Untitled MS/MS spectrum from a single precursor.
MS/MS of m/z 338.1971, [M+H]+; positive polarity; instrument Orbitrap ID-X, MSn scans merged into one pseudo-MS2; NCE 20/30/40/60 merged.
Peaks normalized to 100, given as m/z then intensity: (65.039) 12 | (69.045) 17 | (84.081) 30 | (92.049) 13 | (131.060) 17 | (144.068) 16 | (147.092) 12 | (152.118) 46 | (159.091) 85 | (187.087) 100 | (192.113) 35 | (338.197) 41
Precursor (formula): C19H24N5O+. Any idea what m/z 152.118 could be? C8H14N3+. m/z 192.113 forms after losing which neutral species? C9H10N2. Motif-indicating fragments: 84.081 = tetrahydropyridinium (piperidine type). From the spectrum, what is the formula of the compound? C19H23N5O. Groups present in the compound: amide; benzene ring; piperidine; imidazole. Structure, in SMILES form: CCc1nc2ccccc2n1CC(=O)N1CCCCC1c1ncc[nH]1.
